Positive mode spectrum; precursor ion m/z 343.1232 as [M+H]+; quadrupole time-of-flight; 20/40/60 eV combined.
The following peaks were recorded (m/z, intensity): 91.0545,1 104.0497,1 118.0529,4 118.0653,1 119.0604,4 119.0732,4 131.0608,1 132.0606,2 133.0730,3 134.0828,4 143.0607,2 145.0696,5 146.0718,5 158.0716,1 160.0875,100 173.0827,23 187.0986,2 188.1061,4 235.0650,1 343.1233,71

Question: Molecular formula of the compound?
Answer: C17H18N4O2S
Question: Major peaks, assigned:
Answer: 173.0827 C9H9N4+, 160.0875 C9H10N3+, 146.0718 C8H8N3+
Question: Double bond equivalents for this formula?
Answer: 11
Question: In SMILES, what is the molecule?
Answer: n1(-c2ccc(C(C)NS(=O)(=O)Cc3ccccc3)cc2)cncn1
